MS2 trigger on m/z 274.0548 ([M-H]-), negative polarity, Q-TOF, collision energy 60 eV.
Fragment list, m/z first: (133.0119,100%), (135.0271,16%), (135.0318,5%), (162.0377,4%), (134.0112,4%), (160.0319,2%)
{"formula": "C14H13NO3S", "smiles": "C1C(=O)N(Cc2csc3ccccc23)CC1C(=O)O", "name": "1-[(1-benzothiophen-3-yl)methyl]-5-oxopyrrolidine-3-carboxylic acid"}
